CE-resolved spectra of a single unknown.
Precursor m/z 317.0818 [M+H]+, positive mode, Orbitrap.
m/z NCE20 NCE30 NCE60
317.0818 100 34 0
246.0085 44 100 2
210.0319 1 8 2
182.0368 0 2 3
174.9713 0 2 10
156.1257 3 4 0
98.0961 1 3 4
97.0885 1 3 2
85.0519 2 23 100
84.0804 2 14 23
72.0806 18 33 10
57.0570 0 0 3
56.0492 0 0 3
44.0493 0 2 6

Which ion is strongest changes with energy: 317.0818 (C14H19Cl2N2O2+) at the low end, 85.0519 (C4H7NO+) at the high end.
{"formula": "C14H18Cl2N2O2", "smiles": "C(CN1CCCC1)NC(=O)COc1ccc(Cl)cc1Cl"}
